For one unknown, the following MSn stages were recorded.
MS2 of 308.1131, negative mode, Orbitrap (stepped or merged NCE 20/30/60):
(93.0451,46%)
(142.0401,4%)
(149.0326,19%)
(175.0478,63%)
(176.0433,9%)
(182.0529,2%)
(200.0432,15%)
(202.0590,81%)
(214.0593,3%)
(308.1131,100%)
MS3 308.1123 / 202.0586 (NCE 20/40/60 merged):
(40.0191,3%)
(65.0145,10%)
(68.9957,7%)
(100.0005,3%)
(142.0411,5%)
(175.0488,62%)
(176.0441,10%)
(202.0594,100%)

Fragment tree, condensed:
C14H13F3N5-, minus C6H6N2 gives C8H7F3N3-
By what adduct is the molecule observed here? [M-H]-
Molecular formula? C14H14F3N5
Which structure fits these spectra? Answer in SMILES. Cc1nc(NC2CN(c3ccccn3)C2)cc(C(F)(F)F)n1
